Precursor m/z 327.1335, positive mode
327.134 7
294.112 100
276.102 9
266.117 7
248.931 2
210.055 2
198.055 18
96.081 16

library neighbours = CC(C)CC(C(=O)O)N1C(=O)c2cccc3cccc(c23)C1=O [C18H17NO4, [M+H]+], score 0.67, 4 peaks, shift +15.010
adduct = [M+H]+
candidate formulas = C14H22F3O3P (+1.1 ppm), C18H18N2O4 (-1.3 ppm), C13H27ClN2OS2 (+2.7 ppm), C8H20Cl2N10 (+3.9 ppm), C9H17F3N8S (+4.1 ppm); 28 CHNOPSFCl formulas within 5 ppm
formula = C18H18N2O4
precursor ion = C18H19N2O4+
groups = amide; imide; benzene ring
name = scriptaid
smiles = O=C(CCCCCN1C(=O)c2cccc3cccc(c23)C1=O)NO
instrument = Orbitrap ID-X
collision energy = NCE 15
